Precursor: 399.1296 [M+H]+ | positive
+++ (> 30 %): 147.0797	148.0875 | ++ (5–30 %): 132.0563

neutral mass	398.1224
candidate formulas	C17H20F2N4O3S (-0.2 ppm), C21H23N2O2PS (+1.4 ppm), C14H27ClN4O3S2 (+2.5 ppm), C14H27ClF4N2S2 (-4.3 ppm); 85 CHNOPSFCl formulas within 5 ppm
formula	C17H20F2N4O3S
groups	amide, sulfonamide, benzene ring, imidazole, aryl fluoride
name	N-{[5-(2,4-DIFLUOROBENZENESULFONYL)-3-METHYL-3H,4H,5H,6H,7H-IMIDAZO[4,5-C]PYRIDIN-2-YL]METHYL}PROPANAMIDE
smiles	CCC(=O)NCc1nc2c(n1C)CN(S(=O)(=O)c1ccc(F)cc1F)CC2
instrument	Orbitrap ID-X
collision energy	NCE 60
